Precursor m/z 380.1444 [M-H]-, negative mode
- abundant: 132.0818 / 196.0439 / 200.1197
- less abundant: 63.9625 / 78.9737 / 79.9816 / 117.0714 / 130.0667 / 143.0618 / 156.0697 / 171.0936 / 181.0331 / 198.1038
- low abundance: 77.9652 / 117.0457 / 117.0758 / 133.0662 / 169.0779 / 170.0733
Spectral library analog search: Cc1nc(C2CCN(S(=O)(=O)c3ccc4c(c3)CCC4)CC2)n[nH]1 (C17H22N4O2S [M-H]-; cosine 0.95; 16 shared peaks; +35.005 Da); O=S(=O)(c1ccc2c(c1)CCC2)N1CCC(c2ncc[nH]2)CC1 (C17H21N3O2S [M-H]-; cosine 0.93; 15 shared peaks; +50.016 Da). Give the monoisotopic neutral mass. 381.1511. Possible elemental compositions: C21H23N3O2S (+1.5 ppm), C16H18F3N7O (-2.1 ppm), C13H27F4N3OS2 (-3.9 ppm), C15H25F2N3O4S (-4.5 ppm), C11H24F4N5O3P (-9.5 ppm); 92 CHNOPSFCl formulas within 10 ppm. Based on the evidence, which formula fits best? C21H23N3O2S. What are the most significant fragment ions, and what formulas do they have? 200.1197 C12H14N3-; 196.0439 C9H10NO2S-; 181.0331 C9H9O2S-; 171.0936 C11H11N2-; 156.0697 C10H8N2-; 143.0618 C9H7N2-; 130.0667 C9H8N-; 79.9816 H2NO2S-. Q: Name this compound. 2-[1-(2,3-dihydro-1H-indene-5-sulfonyl)piperidin-4-yl]-1H-1,3-benzodiazole. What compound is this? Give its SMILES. O=S(=O)(c1ccc2c(c1)CCC2)N1CCC(c2nc3ccccc3[nH]2)CC1. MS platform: Bruker timsTOF Pro 2. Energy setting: 60 eV. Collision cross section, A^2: 183.8.
